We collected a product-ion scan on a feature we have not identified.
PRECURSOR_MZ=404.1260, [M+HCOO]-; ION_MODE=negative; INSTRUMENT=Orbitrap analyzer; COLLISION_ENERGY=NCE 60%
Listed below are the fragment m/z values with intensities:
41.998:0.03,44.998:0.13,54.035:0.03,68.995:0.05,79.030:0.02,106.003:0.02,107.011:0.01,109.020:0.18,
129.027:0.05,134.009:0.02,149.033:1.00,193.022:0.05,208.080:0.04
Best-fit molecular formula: C16H20F3N3OS. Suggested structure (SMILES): CC(C)CC(C)c1sccc1NC(=O)c1cn(C)nc1C(F)(F)F. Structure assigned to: Penthiopyrad.
